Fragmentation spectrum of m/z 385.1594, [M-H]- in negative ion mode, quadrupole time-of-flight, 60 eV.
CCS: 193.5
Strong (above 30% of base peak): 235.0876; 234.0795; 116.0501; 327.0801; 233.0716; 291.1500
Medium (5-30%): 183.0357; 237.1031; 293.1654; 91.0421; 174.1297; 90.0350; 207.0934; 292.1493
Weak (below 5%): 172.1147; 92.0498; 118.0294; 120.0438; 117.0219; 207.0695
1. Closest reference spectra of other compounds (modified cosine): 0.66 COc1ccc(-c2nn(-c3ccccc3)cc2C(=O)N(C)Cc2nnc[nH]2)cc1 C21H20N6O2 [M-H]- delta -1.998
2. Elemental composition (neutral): C21H26N2O3S
3. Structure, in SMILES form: CCS(=O)(=O)Nc1cccc(C(=O)N2CC(C(C)(C)C)c3ccccc32)c1
